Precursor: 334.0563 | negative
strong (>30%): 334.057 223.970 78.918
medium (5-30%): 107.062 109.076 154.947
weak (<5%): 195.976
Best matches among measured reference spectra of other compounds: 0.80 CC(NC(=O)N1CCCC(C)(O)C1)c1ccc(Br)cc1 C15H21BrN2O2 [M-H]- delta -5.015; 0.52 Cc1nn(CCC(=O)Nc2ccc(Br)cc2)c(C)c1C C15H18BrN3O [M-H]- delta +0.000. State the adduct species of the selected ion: [M-H]-. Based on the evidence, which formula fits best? C15H18BrN3O. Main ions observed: 223.970 C9H7BrNO-, 195.976 C8H7BrN-, 109.076 C6H9N2-, 107.062 C6H7N2-, 78.918 Br-. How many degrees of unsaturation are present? 8. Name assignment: N-[1-(4-bromophenyl)ethyl]-4-cyanopiperidine-1-carboxamide. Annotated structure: c1(Br)ccc(C(C)NC(=O)N2CCC(C#N)CC2)cc1. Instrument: Bruker timsTOF Pro 2. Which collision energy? stepped 20/40/60 eV. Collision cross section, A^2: 175.3.
